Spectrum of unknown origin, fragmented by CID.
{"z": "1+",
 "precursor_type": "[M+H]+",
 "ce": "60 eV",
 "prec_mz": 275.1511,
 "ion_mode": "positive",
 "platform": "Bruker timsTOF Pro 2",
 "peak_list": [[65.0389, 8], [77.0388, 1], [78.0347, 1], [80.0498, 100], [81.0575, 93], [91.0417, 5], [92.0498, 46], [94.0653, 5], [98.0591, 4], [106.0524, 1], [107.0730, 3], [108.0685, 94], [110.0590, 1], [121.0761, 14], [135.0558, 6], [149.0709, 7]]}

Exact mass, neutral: 274.1430. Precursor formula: C14H19N4O2+. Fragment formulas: 149.0709 C8H9N2O+; 121.0761 C7H9N2+; 108.0685 C6H8N2+; 92.0498 C6H6N+; 80.0498 C5H6N+. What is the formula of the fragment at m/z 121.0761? C7H9N2+. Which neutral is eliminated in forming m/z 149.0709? C6H10N2O. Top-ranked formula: C14H18N4O2. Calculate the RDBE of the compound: 8. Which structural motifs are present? amide; pyridine; pyrazole. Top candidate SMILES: Cc1cccc(NC(=O)COc2c(C)nn(C)c2C)n1.
